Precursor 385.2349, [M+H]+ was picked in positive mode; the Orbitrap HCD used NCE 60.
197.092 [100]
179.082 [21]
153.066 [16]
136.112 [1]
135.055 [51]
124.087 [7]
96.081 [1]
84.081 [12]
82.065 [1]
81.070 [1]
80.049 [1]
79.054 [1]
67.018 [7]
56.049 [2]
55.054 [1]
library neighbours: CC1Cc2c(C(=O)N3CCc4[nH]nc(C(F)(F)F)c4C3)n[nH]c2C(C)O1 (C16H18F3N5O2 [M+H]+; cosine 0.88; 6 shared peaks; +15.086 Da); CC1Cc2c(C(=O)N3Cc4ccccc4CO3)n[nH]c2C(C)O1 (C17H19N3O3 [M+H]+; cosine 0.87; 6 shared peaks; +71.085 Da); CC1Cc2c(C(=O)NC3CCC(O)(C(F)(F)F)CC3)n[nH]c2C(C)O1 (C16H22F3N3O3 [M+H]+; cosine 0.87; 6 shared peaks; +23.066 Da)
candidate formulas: C20H28N6O2 (+0.6 ppm), C15H28F4N6O (+4.0 ppm), C19H33ClN4O2 (-4.1 ppm), C16H36N2O6S (-4.6 ppm); 26 CHNOPSFCl formulas within 5 ppm
formula: C20H28N6O2
fragments: 179.082 C9H11N2O2+; 153.066 C7H9N2O2+; 135.055 C7H7N2O+; 124.087 C6H10N3+; 84.081 C5H10N+
diagnostic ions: 84.081 = tetrahydropyridinium (piperidine type)
rdbe: 10
smiles: CC1Cc2c(C(=O)N3CCC(n4nnc5c4CCCC5)CC3)n[nH]c2C(C)O1
